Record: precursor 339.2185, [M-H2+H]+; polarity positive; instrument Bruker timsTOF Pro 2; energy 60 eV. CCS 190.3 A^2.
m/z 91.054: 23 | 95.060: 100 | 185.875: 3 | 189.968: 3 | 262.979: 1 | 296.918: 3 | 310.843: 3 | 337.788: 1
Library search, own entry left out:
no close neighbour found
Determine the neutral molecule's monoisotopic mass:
340.2263
Candidate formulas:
C20H28N4O (+1.7 ppm), C17H29FN4O2 (-1.7 ppm), C16H33FO6 (+2.2 ppm), C19H32O5 (+5.6 ppm); 21 CHNOPSFCl formulas within 10 ppm
Give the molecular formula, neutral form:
C20H28N4O
Substructure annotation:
amide, tertiary amine, benzene ring, pyrazole
Predicted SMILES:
Cn1cc(CN2CCCN(C(=O)CCc3cccc(C)c3)CC2)cn1
